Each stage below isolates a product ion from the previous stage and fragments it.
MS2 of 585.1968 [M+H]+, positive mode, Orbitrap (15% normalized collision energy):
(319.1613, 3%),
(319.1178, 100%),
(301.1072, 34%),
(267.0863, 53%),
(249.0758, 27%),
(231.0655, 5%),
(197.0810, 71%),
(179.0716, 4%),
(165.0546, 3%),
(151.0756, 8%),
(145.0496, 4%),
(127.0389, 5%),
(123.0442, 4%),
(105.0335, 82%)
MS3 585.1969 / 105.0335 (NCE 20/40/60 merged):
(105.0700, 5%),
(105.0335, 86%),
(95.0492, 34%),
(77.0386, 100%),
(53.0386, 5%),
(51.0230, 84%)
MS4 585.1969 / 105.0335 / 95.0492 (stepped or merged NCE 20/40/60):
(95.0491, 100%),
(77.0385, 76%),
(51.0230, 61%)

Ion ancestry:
C30H33O12+, minus C23H28O11 gives C7H5O+
Assigned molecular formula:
C30H32O12
Deduced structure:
CC12CC3(O)OC(O1)C1(COC(=O)c4ccccc4)C3CC21OC1OC(COC(=O)c2ccccc2)C(O)C(O)C1O
Name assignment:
Benzoylpaeoniflorin
